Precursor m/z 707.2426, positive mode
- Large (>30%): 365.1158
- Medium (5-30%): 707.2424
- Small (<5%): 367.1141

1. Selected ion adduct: [2M+Na]+
2. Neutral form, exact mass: 342.1263
3. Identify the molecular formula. C16H18N6OS
4. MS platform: Bruker timsTOF Pro 2
5. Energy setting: 20 eV
6. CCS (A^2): 279.4
